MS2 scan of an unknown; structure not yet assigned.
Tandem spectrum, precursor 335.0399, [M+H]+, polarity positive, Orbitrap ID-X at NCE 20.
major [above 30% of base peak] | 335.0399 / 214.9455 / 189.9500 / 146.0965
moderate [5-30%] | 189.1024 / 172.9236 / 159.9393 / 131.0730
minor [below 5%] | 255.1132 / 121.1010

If [M+H]+ is correct, the neutral compound is 335.0399 - 1.0073 = 334.0326 Da.
Elemental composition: C15H15BrN2O2, +2.8 ppm, RDBE 9.
Formulas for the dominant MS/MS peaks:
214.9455 C6H4BrN2O2+, loss of C9H12
189.9500 C5H5BrNO2+, loss of C10H11N
189.1024 C11H13N2O+, loss of C4H3BrO
146.0965 C10H12N+, loss of C5H4BrNO2
131.0730 C9H9N+, loss of C6H7BrNO2
Taken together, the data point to c1(Br)ccc(C(=O)NN=Cc2c(C)cc(C)cc2C)o1 (C15H15BrN2O2).
